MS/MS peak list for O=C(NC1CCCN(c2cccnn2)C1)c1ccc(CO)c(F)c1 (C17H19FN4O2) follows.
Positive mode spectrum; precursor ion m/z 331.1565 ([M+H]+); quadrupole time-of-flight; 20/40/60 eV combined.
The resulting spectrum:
strong (>30%): 331.1573 [C17H20FN4O2+]
medium (5-30%): 162.1035 153.0360 [C8H6FO2+] 107.0301 [C7H4F+] 108.0567 134.0726
weak (<5%): 313.1474 [C17H18FN4O+] 236.1091 [C13H15FNO2+] 120.0565
Ion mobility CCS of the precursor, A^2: 179.3
